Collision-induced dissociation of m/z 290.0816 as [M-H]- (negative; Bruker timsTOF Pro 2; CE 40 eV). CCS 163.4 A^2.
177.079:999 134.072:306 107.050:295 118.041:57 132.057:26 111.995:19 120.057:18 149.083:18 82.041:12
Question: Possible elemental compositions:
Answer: C13H14ClN5O (+0.6 ppm), C11H10FN7O2 (+3.0 ppm), C11H18NO6P (+5.8 ppm); 41 CHNOPSFCl formulas within 10 ppm
Question: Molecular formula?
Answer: C13H14ClN5O
Question: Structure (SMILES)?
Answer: O=C(c1ccncc1Cl)N1CCCCC1c1nc[nH]n1
